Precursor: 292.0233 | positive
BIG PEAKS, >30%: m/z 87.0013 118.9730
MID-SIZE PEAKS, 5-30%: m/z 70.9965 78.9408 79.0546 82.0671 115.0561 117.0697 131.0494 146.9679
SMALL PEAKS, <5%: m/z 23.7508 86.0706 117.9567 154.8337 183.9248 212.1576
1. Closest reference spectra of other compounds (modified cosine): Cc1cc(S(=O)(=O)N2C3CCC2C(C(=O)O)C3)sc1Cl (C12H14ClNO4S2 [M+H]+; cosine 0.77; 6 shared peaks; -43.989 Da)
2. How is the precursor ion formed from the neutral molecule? [M+H-H2O]+
3. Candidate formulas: C11H16ClNO3S2 (+1.9 ppm), C8H15Cl2F2N3OS (-4.9 ppm), C17H11NOS2 (-5.2 ppm), C7H16ClNO8S (-6.2 ppm), C10H13FNO5PS (+9.6 ppm); 74 CHNOPSFCl formulas within 10 ppm
4. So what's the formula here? C11H16ClNO3S2
5. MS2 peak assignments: 118.9730 C4H4ClS+; 79.0546 C6H7+
6. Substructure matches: alcohol, sulfonamide, piperidine, thiophene, aryl chloride
7. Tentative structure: Cc1cc(S(=O)(=O)N2CCCC(C)(O)C2)sc1Cl
8. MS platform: Bruker timsTOF Pro 2
9. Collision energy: 60 eV
10. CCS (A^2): 162.7
